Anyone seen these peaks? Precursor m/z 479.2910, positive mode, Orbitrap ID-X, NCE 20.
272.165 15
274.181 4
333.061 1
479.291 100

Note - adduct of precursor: [M+H]+
Candidate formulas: C29H38N2O4 (+1.2 ppm), C30H39FN2S (+4.0 ppm), C22H35FN8O3 (+4.4 ppm), C29H38F4O (-4.5 ppm); 56 CHNOPSFCl formulas within 5 ppm
Chemical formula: C29H38N2O4
What's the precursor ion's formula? C29H39N2O4+
MS2 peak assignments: 274.181 C17H24NO2+, 272.165 C17H22NO2+
Sum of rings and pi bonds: 12
Structural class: Alkaloids and derivatives > Emetine alkaloids
Compound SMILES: C1CN=C(CC2CC3c4cc(OC)c(OC)cc4CCN3CC2CC)c2cc(OC)c(OC)cc21
